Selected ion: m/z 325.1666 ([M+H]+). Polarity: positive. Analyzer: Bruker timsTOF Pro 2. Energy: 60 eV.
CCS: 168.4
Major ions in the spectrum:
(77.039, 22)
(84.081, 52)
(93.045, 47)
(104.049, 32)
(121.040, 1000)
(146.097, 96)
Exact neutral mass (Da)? 324.1586. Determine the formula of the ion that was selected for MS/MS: C18H21N4O2+. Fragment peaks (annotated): 146.097 C10H12N+, 121.040 C6H5N2O+, 104.049 C7H6N+, 93.045 C5H5N2+, 84.081 C5H10N+. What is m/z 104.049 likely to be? C7H6N+. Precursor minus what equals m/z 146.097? C8H9N3O2. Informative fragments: 84.081 = tetrahydropyridinium (piperidine type); 77.039 = phenyl. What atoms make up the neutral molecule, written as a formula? C18H20N4O2. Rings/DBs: 11. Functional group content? lactam, urea, benzene ring, pyridine. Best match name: 3-methyl-3-(2-oxo-1-phenylpiperidin-3-yl)-1-(pyridin-4-yl)urea. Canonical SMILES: c1cccc(N2CCCC(N(C)C(=O)Nc3ccncc3)C2=O)c1.
